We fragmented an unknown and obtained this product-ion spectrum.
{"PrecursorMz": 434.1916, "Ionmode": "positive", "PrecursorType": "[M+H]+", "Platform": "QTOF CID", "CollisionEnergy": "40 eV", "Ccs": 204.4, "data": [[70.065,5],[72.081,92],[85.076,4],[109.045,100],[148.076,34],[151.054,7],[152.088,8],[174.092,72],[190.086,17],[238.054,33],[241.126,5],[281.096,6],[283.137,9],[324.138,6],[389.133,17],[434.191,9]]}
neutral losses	C2H7N (dimethylamine or ethylamine) to 389.133
diagnostic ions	109.045 = fluorobenzyl
formula	C22H28FN3O3S
groups	amide, tertiary amine, sulfonamide, benzene ring, aryl fluoride
smiles	CC(=O)N1c2ccc(S(=O)(=O)N(CCN(C)C)Cc3ccccc3F)cc2CC1C
name	1-acetyl-N-[2-(dimethylamino)ethyl]-N-[(2-fluorophenyl)methyl]-2-methyl-2,3-dihydro-1H-indole-5-sulfonamide
